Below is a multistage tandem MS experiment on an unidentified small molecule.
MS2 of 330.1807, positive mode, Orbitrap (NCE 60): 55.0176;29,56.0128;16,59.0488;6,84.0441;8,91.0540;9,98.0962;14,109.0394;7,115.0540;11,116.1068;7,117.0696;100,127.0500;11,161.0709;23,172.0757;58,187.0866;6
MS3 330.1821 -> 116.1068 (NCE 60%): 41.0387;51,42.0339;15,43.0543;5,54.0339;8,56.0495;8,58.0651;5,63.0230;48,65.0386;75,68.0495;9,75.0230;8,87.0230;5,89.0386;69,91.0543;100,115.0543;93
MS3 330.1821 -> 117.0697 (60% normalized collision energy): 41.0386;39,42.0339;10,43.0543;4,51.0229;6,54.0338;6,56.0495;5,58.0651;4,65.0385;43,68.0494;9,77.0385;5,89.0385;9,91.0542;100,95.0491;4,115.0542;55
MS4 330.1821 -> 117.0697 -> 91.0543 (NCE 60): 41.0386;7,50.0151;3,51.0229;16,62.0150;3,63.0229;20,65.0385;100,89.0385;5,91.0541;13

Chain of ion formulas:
C18H24N3O3+ -(C12H10N2O2)-> C6H14NO+
Question: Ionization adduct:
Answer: [M+H]+
Question: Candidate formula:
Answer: C18H23N3O3
Question: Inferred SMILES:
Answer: CC1CN(C(=O)NC(C)c2ncc(-c3ccccc3)o2)CC(C)O1
